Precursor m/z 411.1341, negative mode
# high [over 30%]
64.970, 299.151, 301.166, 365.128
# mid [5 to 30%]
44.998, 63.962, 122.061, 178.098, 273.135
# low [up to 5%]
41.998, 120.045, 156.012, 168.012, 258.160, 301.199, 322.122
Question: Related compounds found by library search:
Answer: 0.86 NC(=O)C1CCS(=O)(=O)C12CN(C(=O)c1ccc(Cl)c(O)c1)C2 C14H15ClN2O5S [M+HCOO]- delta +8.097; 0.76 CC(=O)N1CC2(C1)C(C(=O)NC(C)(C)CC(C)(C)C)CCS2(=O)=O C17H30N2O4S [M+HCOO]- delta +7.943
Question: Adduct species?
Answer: [M+HCOO]-
Question: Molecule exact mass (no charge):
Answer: 366.1362
Question: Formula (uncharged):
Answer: C16H22N4O4S
Question: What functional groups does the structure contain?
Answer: amide, sulfone, pyridine
Question: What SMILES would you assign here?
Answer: CC(C)Nc1ccc(C(=O)N2CC3(C2)C(C(N)=O)CCS3(=O)=O)cn1
Question: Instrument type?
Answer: Orbitrap ID-X
Question: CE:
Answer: NCE 20%
